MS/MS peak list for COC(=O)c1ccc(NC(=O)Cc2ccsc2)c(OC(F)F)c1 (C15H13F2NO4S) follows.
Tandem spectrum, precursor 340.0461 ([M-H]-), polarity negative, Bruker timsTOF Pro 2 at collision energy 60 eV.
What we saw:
89.0268|12
107.0375|100
117.0220|28
151.0276|11
166.0511|33
